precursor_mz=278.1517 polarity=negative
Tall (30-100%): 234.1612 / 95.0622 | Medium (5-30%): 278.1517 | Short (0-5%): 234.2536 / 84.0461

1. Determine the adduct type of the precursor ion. [M-H]-
2. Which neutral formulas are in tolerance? C11H22FN3O4 (-1.6 ppm), C14H21N3O3 (+2.5 ppm), C13H26ClNO3 (-4.1 ppm), C9H22ClN7O (+5.5 ppm); 11 CHNOPSFCl formulas within 10 ppm
3. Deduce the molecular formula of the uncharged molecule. C14H21N3O3
4. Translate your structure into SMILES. Cc1cc(C)n(CC(C)CNC(=O)C2(C(=O)O)CC2)n1
5. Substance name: 1-{[3-(3,5-dimethyl-1H-pyrazol-1-yl)-2-methylpropyl]carbamoyl}cyclopropane-1-carboxylic acid
6. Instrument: Bruker timsTOF Pro 2
7. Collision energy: stepped 20/40/60 eV
8. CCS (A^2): 171.5
